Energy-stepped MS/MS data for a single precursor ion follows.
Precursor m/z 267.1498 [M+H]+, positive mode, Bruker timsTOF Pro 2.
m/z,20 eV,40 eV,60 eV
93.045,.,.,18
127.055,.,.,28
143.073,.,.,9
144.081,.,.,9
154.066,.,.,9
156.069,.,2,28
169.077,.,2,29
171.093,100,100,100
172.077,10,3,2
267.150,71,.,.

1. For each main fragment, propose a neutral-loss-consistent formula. 171.093 C11H11N2+, 169.077 C11H9N2+, 156.069 C10H8N2+, 93.045 C5H5N2+
2. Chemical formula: C17H18N2O
3. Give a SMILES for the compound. c1nccc(NC(=O)C2CC(C)C2)c1-c1ccccc1
